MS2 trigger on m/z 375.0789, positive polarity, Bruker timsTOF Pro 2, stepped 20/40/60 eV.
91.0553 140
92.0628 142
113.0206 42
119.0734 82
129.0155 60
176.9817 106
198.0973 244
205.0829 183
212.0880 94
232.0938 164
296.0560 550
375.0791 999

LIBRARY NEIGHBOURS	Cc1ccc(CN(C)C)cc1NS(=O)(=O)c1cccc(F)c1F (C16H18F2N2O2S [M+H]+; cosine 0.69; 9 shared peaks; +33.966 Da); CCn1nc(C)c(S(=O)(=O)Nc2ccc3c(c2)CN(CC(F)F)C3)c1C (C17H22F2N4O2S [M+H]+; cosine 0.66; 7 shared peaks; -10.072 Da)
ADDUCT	[M+H]+
CANDIDATE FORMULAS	C13H18N4O5S2 (-0.6 ppm), C16H14F4N2O2S (+1.1 ppm), C19H19O4PS (-6.8 ppm), C9H19F4N2O5PS (+7.4 ppm), C14H16FN2O7P (+9.9 ppm); 174 CHNOPSFCl formulas within 10 ppm
FORMULA	C16H14F4N2O2S
PRECURSOR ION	C16H15F4N2O2S+
FRAGMENTS	296.0560 C14H12F2NO2S+, 176.9817 C6H3F2O2S+, 119.0734 C8H9N+
SMILES	O=S(=O)(Nc1ccc2c(c1)CN(CC(F)F)C2)c1c(F)cccc1F
